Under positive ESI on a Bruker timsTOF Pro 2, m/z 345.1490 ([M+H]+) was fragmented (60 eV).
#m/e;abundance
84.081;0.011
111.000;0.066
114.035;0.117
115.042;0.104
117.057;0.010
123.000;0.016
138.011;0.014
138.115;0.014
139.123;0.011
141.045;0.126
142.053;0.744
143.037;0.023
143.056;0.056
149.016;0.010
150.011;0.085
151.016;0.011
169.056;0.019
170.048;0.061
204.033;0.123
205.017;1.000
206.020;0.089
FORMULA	C18H21ClN4O
RDBE	10
SMILES	O=C(c1ccn(-c2cccc(Cl)c2)n1)N1CCN2CCCCC2C1
